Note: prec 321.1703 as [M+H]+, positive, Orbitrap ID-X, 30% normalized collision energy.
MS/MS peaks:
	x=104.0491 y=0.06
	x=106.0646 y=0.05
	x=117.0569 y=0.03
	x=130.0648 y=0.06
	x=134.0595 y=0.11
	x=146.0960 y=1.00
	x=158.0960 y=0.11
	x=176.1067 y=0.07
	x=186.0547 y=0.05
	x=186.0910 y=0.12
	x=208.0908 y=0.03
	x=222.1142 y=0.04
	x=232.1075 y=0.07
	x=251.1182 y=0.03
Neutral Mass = 320.1637
Precursor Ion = C19H21N4O+
Fragments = 251.1182 C16H15N2O+; 222.1142 C15H14N2+; 134.0595 C8H8NO+; 130.0648 C9H8N+; 106.0646 C7H8N+; 104.0491 C7H6N+
Formula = C19H20N4O
Rdbe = 12
Groups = amide; aniline nitrogen; benzene ring; imidazole
Smiles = CN(C)c1ccc(C(=O)Nc2ccc(Cn3ccnc3)cc2)cc1
